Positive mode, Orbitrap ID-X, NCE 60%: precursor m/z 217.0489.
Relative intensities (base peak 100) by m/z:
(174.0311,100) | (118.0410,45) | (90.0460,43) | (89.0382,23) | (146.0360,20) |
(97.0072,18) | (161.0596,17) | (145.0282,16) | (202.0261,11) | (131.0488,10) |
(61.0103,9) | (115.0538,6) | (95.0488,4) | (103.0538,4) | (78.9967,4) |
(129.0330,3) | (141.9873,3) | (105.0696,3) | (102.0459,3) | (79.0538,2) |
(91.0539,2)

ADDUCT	[M+H]+
FORMULA	C12H8O4
CLASS	Coumarins and derivatives / Furanocoumarins
NAME	methoxsalen
SMILES	COc1c2occc2cc2ccc(=O)oc12
REPORTED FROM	Ruta graveolens, Pastinaca sativa, Apium graveolens, Ammi majus and 69 more
